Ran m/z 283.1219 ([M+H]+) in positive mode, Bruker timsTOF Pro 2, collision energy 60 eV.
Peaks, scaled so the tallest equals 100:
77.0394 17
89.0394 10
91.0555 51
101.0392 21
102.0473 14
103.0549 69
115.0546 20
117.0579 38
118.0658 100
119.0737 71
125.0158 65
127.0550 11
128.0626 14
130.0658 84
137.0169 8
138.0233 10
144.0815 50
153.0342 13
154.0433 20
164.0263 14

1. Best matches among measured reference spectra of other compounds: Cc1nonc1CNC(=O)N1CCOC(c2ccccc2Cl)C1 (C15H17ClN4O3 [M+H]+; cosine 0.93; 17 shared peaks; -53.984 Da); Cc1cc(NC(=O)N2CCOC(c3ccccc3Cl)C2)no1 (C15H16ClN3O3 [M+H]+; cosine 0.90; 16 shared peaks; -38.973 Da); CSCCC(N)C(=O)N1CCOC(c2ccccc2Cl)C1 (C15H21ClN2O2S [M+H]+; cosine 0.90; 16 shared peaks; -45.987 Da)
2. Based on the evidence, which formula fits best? C14H19ClN2O2
3. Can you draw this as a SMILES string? CCC(N)C(=O)N1CCOC(c2ccccc2Cl)C1
4. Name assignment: 2-amino-1-[2-(2-chlorophenyl)morpholin-4-yl]butan-1-one
